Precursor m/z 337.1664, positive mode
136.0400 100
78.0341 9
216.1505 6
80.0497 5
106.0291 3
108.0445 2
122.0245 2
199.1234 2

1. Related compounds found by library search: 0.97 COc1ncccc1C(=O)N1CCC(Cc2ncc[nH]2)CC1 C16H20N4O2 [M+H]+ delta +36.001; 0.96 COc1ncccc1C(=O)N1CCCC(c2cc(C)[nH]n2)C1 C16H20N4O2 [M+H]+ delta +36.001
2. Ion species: [M+H]+
3. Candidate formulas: C19H20N4O2 (+1.5 ppm), C9H18F2N10O2 (+2.7 ppm), C18H25ClN2O2 (-4.0 ppm), C17H30Cl2O2 (-9.4 ppm), C19H25FO2S (+9.5 ppm); 44 CHNOPSFCl formulas within 10 ppm
4. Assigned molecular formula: C19H20N4O2
5. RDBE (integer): 12
6. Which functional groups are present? amide, methoxy, benzene ring, pyridine, piperidine, imidazole
7. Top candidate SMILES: COc1ncccc1C(=O)N1CCC(c2nc3ccccc3[nH]2)CC1
8. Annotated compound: 2-[1-(2-methoxypyridine-3-carbonyl)piperidin-4-yl]-1H-1,3-benzodiazole
9. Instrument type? Bruker timsTOF Pro 2
10. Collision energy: 40 eV
11. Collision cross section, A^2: 175.7
